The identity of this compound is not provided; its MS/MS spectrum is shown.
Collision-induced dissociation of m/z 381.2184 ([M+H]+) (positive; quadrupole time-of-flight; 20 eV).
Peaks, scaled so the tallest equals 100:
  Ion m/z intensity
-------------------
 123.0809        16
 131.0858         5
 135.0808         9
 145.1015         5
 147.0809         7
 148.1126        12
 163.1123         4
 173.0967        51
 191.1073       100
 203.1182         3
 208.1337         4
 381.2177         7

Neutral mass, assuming [M+H]+: 381.2184 - 1.0073 = 380.2111 Da.
Considering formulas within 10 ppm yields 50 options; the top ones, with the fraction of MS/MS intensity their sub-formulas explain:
C20H29FN2O4 0.0 ppm, 100%
C23H28N2O3 +3.0 ppm, 100%
C17H29N6O2P +5.7 ppm, 100%
C20H32N2O3S -5.9 ppm, 100%
C16H25FN8O2 +7.0 ppm, 100%
Fragment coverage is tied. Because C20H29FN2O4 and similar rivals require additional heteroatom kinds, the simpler C23H28N2O3 is chosen (+3.0 ppm; RDBE 11).
Proposed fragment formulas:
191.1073 C12H15O2+, loss of C11H14N2O
173.0967 C12H13O+, loss of C11H16N2O2
148.1126 C10H14N+, loss of C13H15NO3
135.0808 C9H11O+, loss of C14H18N2O2
123.0809 C8H11O+, loss of C15H18N2O2
Substructure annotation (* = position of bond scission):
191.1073 *Cc1ccc(C)cc1OC1CCOC1
148.1126 *NC1(C)Cc2ccccc2C1
123.0809 *Cc1ccc(C)cc1O*
Match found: C23H28N2O3 / Cc1ccc(CNC(=O)NC2(C)Cc3ccccc3C2)c(OC2CCOC2)c1
